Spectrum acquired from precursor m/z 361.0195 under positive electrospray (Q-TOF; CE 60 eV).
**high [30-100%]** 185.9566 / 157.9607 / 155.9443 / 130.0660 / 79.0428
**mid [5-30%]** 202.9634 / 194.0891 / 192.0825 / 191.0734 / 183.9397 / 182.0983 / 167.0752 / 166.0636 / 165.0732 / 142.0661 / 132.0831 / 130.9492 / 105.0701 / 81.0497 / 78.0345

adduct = [M+H]+
formula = C16H13BrN2O3
smiles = O=C(O)C1Cc2ccccc2CN1C(=O)c1cncc(Br)c1
